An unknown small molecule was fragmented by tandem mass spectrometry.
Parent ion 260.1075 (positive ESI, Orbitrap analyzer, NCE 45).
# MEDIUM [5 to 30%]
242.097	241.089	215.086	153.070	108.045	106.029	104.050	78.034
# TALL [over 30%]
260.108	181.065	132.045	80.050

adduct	[M+H]+
formula	C18H13NO
smiles	O=C(C=Cc1ccc2ccccc2c1)c1cccnc1
